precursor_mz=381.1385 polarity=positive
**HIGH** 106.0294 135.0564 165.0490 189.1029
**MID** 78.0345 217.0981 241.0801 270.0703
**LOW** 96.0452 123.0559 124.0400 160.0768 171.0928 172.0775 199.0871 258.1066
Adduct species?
[M+H]+
Write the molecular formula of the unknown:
C20H20N4O2S
Annotate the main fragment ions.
189.1029 C11H13N2O+; 165.0490 C8H9N2S+; 106.0294 C6H4NO+
Which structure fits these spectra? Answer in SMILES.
Cc1cccc2sc(NC(=O)C3CCN(C(=O)c4ccccn4)CC3)nc12
Chemical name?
N-(4-methyl-1,3-benzothiazol-2-yl)-1-(pyridine-2-carbonyl)piperidine-4-carboxamide
Instrument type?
Bruker timsTOF Pro 2
Energy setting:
40 eV
CCS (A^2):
184.5
